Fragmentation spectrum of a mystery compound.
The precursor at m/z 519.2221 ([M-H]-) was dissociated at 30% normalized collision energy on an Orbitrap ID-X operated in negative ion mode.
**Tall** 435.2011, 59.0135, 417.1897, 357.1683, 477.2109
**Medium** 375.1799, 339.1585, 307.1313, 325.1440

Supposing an [M-H]- ion, M works out to 519.2221 + 1.0073 = 520.2294 Da.
For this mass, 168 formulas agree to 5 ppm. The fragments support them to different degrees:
C20H33FN6O9 +0.1 ppm, 100%
C28H37FO6S -0.2 ppm, 100%
C24H28N10O4 -0.2 ppm, 100%
C27H36O10 -2.8 ppm, 100%
Candidate C27H36O10 preferred (-2.8 ppm, RDBE 10); candidates such as C24H28N10O4 achieve the same coverage only with more heteroatom kinds.
Which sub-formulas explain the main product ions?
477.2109 C25H33O9-, loss of ketene (C2H2O)
435.2011 C23H31O8-, loss of C4H4O2
417.1897 C23H29O7-, loss of C4H6O3
357.1683 C21H25O5-, loss of C6H10O5
59.0135 C2H3O2-, loss of C25H32O8; acetate or sugar cross-ring ion
Classification: Steroids and steroid derivatives / Hydroxysteroids
Identified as COC(=O)C1(C)C(OC(C)=O)CC(OC(C)=O)C2(C)c3c(O)cc(C(C)C)cc3C(O)C(OC(C)=O)C12 (molecular formula C27H36O10).
Similar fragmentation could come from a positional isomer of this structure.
